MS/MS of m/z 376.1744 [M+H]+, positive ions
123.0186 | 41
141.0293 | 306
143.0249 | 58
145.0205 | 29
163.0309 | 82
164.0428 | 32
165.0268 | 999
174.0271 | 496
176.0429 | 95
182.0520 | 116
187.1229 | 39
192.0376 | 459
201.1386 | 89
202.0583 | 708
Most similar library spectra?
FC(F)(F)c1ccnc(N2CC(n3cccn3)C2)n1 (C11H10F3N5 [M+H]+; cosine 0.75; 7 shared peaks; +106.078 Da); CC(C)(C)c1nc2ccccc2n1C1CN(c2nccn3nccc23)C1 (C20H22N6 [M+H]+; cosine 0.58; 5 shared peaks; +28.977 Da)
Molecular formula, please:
C19H20F3N5
Propose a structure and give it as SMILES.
CC(C)(C)c1nc2ccccc2n1C1CN(c2nccc(C(F)(F)F)n2)C1
MS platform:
Orbitrap ID-X
Which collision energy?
NCE 60%
